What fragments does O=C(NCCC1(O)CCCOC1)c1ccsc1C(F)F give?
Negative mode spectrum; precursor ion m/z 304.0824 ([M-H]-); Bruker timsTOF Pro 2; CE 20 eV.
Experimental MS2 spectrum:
m/z;intensidad [%];asignación
112.986;2;C5H2FS-
132.993;9;C5H3F2S-
164.018;18;C8H6NOS-
170.082;8;
190.069;3;C11H12NS-
220.081;27;C12H14NOS-
264.071;30;C13H14NO3S-
284.077;5;C13H15FNO3S-
304.083;100;C13H16F2NO3S-
Collision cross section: 167.8
